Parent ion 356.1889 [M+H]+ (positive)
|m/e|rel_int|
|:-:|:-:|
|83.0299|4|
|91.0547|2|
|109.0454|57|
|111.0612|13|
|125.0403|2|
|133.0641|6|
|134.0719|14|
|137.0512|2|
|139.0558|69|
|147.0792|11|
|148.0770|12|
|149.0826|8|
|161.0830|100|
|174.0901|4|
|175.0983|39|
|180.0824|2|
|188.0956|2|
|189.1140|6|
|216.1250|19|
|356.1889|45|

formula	C19H22FN5O
fragments	189.1140 C10H13N4+; 175.0983 C9H11N4+; 149.0826 C7H9N4+; 148.0770 C9H10NO+; 139.0558 C8H8FO+; 133.0641 C9H9O+; 111.0612 C7H8F+; 109.0454 C7H6F+
diagnostic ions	109.0454 = fluorobenzyl, 91.0547 = benzyl/tropylium
smiles	COc1ccc(F)cc1CN1CCN(c2ccnc3c2cnn3C)CC1
instrument	Bruker timsTOF Pro 2
collision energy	40 eV
ccs	190.6
